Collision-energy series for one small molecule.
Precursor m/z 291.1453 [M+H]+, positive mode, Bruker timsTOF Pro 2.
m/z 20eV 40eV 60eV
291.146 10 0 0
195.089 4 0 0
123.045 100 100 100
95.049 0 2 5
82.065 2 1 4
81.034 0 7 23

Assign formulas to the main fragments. 123.045 C7H7O2+; 81.034 C5H5O+
Candidate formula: C14H18N4O3
Compound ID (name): 1-(2,5-dimethylfuran-3-carbonyl)-3-[(1H-1,2,3-triazol-1-yl)methyl]pyrrolidin-3-ol
What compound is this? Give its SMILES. Cc1cc(C(=O)N2CCC(O)(Cn3ccnn3)C2)c(C)o1
